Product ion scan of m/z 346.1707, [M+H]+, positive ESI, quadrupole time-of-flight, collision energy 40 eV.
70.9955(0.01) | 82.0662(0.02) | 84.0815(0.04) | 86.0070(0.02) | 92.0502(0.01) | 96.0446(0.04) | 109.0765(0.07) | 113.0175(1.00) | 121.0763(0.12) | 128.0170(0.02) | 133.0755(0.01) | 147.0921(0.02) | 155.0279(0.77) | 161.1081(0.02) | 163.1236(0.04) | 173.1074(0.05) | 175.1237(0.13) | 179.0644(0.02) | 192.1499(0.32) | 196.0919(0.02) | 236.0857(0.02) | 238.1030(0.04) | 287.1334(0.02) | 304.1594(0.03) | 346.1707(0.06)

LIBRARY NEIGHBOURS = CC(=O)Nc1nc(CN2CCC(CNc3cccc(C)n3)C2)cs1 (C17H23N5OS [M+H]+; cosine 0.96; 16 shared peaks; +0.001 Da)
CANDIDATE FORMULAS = C15H28N3O2PS (-1.6 ppm), C22H20FN3 (-2.0 ppm), C17H23N5OS (+3.2 ppm), C12H28ClN3O6 (-9.4 ppm); 45 CHNOPSFCl formulas within 10 ppm
FORMULA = C17H23N5OS
FRAGMENTS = 192.1499 C11H18N3+, 175.1237 C11H15N2+, 155.0279 C6H7N2OS+, 121.0763 C7H9N2+, 113.0175 C4H5N2S+
SMILES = CC(=O)Nc1nc(CN2CCC(CNc3cc(C)ccn3)C2)cs1
